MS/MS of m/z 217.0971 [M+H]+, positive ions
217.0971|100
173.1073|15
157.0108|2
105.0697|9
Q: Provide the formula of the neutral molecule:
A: C12H12N2O2
Q: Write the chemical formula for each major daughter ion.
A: 173.1073 C11H13N2+
Q: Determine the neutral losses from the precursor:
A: CO2 (carbon dioxide) to 173.1073
Q: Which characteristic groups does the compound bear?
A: carboxylic acid; benzene ring; pyrazole
Q: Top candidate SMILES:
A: c1(-n2nc(C)c(C(=O)O)c2C)ccccc1
Q: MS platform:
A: Orbitrap ID-X
Q: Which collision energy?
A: NCE 20
